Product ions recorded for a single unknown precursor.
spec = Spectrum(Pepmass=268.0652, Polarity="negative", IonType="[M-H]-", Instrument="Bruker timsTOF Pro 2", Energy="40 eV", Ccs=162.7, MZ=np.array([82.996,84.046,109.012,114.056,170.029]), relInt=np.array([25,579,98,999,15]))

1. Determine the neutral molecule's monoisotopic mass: 269.0722
2. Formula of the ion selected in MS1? C12H14NO4S-
3. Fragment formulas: 114.056 C5H8NO2-; 109.012 C6H5S-; 84.046 C4H6NO-
4. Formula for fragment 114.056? C5H8NO2-
5. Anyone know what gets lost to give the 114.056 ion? C7H6O2S
6. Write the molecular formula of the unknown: C12H15NO4S
7. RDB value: 6
8. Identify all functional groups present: carboxylic acid, amide, thiophene
9. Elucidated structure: O=C(O)CC(NC(=O)C1CCOC1)c1cccs1
